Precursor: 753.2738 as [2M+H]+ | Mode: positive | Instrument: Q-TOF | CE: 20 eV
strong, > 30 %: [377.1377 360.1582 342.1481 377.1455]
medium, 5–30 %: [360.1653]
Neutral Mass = 376.1318
Formula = C16H20N6O3S
Precursor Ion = C32H41N12O6S2+
